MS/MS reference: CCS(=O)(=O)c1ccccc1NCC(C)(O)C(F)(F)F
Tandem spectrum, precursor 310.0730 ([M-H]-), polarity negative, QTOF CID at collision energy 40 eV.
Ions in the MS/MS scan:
63.9622 9.3 O2S-, 68.9960 23.1 CF3-, 77.0397 2.4 C6H5-, 92.0506 2.0 C6H6N-, 93.0016 57.6 C2H5O2S-, 104.0505 2.2 C7H6N-, 128.0505 2.5 C9H6N-, 130.0667 100.0 C9H8N-, 132.0459 5.9, 132.0817 6.8 C9H10N-, 134.0071 2.5, 139.0099 2.2 C6H5NOS-, 148.0768 55.8 C9H10NO-, 150.0020 4.3 C7H4NOS-, 156.0121 3.8 C6H6NO2S-, 194.0283 22.3 C9H8NO2S-, 196.0067 2.4, 211.0313 3.2 C9H9NO3S-, 212.0396 22.5 C9H10NO3S-, 222.0590 2.5 C11H12NO2S-
Collision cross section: 159.7
